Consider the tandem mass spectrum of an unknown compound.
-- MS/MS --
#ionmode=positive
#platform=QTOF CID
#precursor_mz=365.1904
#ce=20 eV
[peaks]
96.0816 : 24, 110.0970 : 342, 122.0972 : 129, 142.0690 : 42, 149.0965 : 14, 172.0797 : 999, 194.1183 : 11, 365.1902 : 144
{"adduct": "[M+H]+", "neutral_mass": "364.1821", "precursor_ion": "C19H29N2O3S+", "formula": "C19H28N2O3S", "rdbe": "7", "name": "2-(3-methoxyphenyl)-2-methyl-N-{7-oxo-7lambda6-thia-1-azaspiro[4.5]decan-7-ylidene}propanamide", "smiles": "COc1cccc(C(C)(C)C(=O)N=S2(=O)CCCC3(CCCN3)C2)c1"}
